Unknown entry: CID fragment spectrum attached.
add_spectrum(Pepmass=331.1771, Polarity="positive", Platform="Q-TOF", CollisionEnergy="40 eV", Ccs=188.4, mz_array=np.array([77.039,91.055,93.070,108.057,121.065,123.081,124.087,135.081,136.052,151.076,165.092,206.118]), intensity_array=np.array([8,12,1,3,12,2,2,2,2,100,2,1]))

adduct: [M+H]+
formula: C17H22N4O3
smiles: COc1cc(CN2CCN(c3cnn(C)c3)C(=O)C2)cc(OC)c1
